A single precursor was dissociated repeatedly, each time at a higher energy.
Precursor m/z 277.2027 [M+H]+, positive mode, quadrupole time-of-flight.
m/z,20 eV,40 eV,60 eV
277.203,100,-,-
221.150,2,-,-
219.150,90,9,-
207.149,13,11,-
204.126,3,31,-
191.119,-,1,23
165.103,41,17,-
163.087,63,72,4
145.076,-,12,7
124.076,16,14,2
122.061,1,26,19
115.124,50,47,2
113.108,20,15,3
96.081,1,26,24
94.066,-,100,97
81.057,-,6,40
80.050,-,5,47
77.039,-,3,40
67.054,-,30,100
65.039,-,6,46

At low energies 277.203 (C15H25N4O+) dominates the spectrum; 67.054 (C5H7+) does so at high energies.
- Label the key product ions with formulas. 219.150 C13H19N2O+; 204.126 C12H16N2O+; 191.119 C11H15N2O+; 165.103 C9H13N2O+; 163.087 C9H11N2O+; 145.076 C9H9N2+; 124.076 C7H10NO+; 122.061 C7H8NO+
- What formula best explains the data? C15H24N4O
- Please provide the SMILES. Cc1ncc(C(=O)N2CC(C)NC(C)C2)c(C(C)C)n1
